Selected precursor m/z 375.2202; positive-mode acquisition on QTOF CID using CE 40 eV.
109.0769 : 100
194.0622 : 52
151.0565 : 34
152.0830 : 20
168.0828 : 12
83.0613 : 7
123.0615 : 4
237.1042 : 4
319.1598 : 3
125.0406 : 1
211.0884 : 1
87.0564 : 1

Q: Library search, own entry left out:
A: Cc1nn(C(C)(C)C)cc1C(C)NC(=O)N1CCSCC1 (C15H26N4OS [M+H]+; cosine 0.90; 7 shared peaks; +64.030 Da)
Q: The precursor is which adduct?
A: [M+H]+
Q: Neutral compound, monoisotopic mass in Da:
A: 374.2118
Q: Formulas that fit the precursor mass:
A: C18H32FN2O3P (-1.4 ppm), C20H27FN4O2 (+3.0 ppm), C22H30O5 (+9.6 ppm); 52 CHNOPSFCl formulas within 10 ppm
Q: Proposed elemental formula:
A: C20H27FN4O2
Q: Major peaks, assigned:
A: 194.0622 C10H9FNO2+; 168.0828 C9H11FNO+; 151.0565 C9H8FO+; 123.0615 C8H8F+; 83.0613 C4H7N2+
Q: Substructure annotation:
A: urea, benzene ring, pyrazole, aryl fluoride
Q: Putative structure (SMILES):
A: Cc1nn(C(C)(C)C)cc1C(C)NC(=O)N1CCOc2cccc(F)c2C1
